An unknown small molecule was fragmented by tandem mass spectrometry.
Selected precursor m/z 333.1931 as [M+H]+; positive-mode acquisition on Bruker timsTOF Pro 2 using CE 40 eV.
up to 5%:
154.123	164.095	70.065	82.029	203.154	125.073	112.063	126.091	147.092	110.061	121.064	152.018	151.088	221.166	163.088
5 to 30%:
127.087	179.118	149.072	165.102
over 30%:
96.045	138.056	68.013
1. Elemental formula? C17H24N4O3
2. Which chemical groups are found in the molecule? amide; methoxy; pyrrolidine; pyrazole
3. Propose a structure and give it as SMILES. CCc1noc(C)c1C(=O)N1CCCC1c1c(C)nn(C)c1OC
4. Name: 3-ethyl-4-[2-(5-methoxy-1,3-dimethyl-1H-pyrazol-4-yl)pyrrolidine-1-carbonyl]-5-methyl-1,2-oxazole
